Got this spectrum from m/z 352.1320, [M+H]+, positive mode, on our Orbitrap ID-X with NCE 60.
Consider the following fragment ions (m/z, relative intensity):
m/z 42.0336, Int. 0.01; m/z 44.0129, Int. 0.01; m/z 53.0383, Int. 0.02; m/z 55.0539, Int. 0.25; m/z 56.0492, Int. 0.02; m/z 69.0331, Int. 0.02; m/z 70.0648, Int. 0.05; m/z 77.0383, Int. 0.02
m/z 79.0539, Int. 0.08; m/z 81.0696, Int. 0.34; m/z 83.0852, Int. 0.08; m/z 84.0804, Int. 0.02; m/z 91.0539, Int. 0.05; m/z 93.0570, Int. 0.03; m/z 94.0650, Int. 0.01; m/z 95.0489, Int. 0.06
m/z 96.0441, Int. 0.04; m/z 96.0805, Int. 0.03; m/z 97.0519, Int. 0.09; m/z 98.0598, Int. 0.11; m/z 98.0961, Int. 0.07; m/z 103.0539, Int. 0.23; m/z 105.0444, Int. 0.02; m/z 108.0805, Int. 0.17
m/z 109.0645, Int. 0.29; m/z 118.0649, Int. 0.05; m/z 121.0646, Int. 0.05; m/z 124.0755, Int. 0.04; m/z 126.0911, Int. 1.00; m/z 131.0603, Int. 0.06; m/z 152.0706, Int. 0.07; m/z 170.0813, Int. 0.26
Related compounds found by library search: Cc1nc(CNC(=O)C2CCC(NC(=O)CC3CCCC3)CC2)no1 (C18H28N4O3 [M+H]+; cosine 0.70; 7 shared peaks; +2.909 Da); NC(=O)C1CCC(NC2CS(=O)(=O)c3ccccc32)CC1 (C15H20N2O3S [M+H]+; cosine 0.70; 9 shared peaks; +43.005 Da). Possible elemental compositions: C14H23F2N3OS2 (-1.0 ppm), C16H21N3O4S (-1.6 ppm), C11H21F4N3O3S (+2.1 ppm); 40 CHNOPSFCl formulas within 5 ppm. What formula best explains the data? C16H21N3O4S. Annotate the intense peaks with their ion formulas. 126.0911 C7H12NO+; 109.0645 C7H9O+; 108.0805 C7H10N+; 103.0539 C8H7+; 98.0598 C5H8NO+; 97.0519 C5H7NO+; 81.0696 C6H9+; 55.0539 C4H7+. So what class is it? Benzenesulfonamides. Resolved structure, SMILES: CCC1=C(C)CN(C(=O)NCCc2ccc(S(N)(=O)=O)cc2)C1=O.
